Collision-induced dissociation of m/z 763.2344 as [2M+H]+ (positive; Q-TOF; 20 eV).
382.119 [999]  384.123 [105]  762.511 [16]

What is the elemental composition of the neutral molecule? C18H18F3N3OS.
